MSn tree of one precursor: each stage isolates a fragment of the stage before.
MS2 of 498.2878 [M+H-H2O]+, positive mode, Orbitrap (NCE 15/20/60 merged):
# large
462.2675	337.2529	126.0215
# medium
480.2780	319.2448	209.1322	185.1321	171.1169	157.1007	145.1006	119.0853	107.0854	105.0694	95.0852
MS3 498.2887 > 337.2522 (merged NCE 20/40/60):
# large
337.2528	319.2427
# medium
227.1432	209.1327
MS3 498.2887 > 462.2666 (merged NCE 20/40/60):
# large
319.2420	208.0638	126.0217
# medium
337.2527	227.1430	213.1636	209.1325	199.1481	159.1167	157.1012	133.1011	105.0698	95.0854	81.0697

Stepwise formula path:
C26H44NO6S+ -(C2H11NO5S)-> C24H33O+
C26H44NO6S+ -(H4O2)-> C26H40NO4S+
1. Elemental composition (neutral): C26H45NO7S
2. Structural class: Lipids and lipid-like molecules / Steroids and steroid derivatives
3. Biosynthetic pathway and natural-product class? Terpenoids / Steroids / Cholane steroids
4. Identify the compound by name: Taurocholic acid
5. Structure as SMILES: CC(CCC(=O)NCCS(=O)(=O)O)C1CCC2C3C(O)CC4CC(O)CCC4(C)C3CC(O)C12C
6. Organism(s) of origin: Homo sapiens
